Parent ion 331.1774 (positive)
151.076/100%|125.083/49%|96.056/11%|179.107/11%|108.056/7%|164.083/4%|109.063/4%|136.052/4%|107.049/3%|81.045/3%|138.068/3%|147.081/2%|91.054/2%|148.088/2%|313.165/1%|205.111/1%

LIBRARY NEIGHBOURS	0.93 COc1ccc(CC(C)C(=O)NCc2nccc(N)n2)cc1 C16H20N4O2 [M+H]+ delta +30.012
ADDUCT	[M+H]+
FORMULA	C17H22N4O3
FRAGMENTS	179.107 C11H15O2+, 151.076 C9H11O2+, 125.083 C5H9N4+, 108.056 C5H6N3+, 96.056 C4H6N3+
DIAGNOSTIC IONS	107.049 = hydroxybenzyl
SMILES	COc1ccc(CC(C)C(=O)NCc2nccc(N)n2)cc1OC
INSTRUMENT	Bruker timsTOF Pro 2
COLLISION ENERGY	40 eV
CCS	171.8
